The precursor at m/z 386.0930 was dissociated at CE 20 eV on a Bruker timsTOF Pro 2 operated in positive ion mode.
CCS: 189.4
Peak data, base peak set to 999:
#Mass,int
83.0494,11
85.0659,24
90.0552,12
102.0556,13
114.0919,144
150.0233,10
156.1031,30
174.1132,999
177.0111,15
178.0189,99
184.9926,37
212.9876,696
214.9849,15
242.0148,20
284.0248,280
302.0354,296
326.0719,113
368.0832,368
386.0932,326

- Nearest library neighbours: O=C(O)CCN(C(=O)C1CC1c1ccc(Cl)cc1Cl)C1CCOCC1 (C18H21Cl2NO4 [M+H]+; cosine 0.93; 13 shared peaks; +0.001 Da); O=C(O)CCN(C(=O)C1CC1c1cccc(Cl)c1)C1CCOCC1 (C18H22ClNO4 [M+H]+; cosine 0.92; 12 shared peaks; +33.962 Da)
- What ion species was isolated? [M+H]+
- MONOISOTOPIC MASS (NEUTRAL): 385.0848
- Which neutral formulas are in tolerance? C12H10F3N9O3 (-0.4 ppm), C17H21ClFN3S2 (+2.0 ppm), C18H21Cl2NO4 (+2.5 ppm), C11H20N3O10P (-7.5 ppm), C16H20ClF4NOS (-8.6 ppm); 161 CHNOPSFCl formulas within 10 ppm
- Write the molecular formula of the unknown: C18H21Cl2NO4
- Fragment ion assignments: 368.0832 C18H20Cl2NO3+; 302.0354 C13H14Cl2NO3+; 284.0248 C13H12Cl2NO2+; 212.9876 C10H7Cl2O+; 174.1132 C8H16NO3+
- Number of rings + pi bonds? 8
- Inferred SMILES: O=C(O)CCN(C(=O)C1CC1c1cc(Cl)cc(Cl)c1)C1CCOCC1
